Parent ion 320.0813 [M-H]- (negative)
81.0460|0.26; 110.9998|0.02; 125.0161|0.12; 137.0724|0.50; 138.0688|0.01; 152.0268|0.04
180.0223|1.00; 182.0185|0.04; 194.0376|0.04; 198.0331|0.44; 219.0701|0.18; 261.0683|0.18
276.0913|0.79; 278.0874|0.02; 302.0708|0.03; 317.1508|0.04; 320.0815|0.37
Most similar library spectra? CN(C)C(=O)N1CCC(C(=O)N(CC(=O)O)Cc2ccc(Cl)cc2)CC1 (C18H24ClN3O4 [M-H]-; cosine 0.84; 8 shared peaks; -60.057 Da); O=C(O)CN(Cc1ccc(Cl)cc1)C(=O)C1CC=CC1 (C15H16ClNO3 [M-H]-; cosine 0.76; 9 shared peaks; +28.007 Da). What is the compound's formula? C15H16ClN3O3. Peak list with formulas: 276.0913 C14H15ClN3O-; 198.0331 C9H9ClNO2-; 180.0223 C9H7ClNO-; 137.0724 C7H9N2O-; 81.0460 C4H5N2-. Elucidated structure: c1cc(Cl)ccc1CN(CC(=O)O)C(=O)Cn1cc(C)cn1. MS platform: Bruker timsTOF Pro 2. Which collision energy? 20 eV. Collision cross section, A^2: 180.4.
